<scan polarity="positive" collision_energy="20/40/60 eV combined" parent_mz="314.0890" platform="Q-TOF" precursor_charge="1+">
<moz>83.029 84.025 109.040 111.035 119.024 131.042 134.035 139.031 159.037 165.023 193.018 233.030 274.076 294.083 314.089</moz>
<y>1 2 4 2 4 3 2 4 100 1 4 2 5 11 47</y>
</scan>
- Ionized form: [M+H]+
- Neutral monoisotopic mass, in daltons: 313.0809
- Proposed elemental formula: C12H13F2N5OS
- Major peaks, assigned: 294.083 C12H13FN5OS+, 274.076 C12H12N5OS+, 193.018 C7H5N4OS+, 159.037 C6H5F2N2O+, 139.031 C6H4FN2O+, 131.042 C5H5F2N2+, 119.024 C6H3N2O+, 109.040 C5H5N2O+
- In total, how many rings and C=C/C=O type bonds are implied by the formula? 8
- Can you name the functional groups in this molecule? amide, pyrazole
- Translate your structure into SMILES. Cn1ncc(C(=O)Nc2nc(C3(C)CC3)ns2)c1C(F)F
